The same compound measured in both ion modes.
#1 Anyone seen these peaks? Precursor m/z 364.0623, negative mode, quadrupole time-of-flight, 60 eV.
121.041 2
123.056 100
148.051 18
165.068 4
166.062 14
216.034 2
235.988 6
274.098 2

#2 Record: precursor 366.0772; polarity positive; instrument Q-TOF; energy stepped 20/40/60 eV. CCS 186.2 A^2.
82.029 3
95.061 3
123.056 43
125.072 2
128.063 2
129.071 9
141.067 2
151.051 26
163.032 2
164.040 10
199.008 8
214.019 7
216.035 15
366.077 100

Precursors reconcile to 365.0696 from 364.0623 as [M-H]-, 365.0699 from 366.0772 as [M+H]+.
Formula:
C17H17Cl2N3O2
Fragment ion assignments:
from the [M-H]- precursor, 166.062 C7H8N3O2-, 165.068 C8H9N2O2-, 148.051 C7H6N3O-, 123.056 C6H7N2O-
Structure, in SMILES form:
Cc1nc(C(=O)N2CCc3cc(Cl)c(Cl)cc3C2C)c(=O)[nH]c1C
